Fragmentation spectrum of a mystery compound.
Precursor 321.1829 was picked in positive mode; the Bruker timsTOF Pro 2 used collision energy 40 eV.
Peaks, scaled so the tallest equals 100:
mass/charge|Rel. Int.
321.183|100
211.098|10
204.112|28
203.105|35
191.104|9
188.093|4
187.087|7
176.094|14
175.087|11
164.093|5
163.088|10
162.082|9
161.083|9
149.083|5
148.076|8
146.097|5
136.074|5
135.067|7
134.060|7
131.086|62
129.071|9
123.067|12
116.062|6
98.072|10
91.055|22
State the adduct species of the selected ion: [M+H]+. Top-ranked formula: C18H20N6. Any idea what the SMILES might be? Cc1cc(N)n(-c2cc(N3CCCC3c3ccccc3)ncn2)n1.
